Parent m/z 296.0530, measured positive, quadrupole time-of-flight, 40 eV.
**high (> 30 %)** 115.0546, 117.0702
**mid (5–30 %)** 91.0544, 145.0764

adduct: [M+H]+
formula: C12H13N3O2S2
name: N-(5-methyl-1,3,4-thiadiazol-2-yl)-2,3-dihydro-1H-indene-5-sulfonamide
smiles: Cc1nnc(NS(=O)(=O)c2ccc3c(c2)CCC3)s1
